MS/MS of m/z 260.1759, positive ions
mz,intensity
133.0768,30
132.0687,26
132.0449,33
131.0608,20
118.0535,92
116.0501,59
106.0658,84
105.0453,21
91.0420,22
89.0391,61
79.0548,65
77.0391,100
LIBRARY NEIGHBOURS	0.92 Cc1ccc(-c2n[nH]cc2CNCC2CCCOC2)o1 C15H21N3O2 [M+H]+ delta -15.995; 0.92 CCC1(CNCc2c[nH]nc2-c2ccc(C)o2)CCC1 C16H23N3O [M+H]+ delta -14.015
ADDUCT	[M+H]+
FORMULA	C15H21N3O
PRECURSOR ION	C15H22N3O+
FRAGMENTS	133.0768 C8H9N2+, 132.0449 C8H6NO+, 118.0535 C7H6N2+, 79.0548 C6H7+, 77.0391 C6H5+
GROUPS	secondary amine, furan, pyrazole
SMILES	Cc1ccc(-c2n[nH]cc2CNCC2(C)CCC2)o1
NAME	[(1-methylcyclobutyl)methyl]({[3-(5-methylfuran-2-yl)-1H-pyrazol-4-yl]methyl})amine
INSTRUMENT	Bruker timsTOF Pro 2
COLLISION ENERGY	60 eV
CCS	162.2
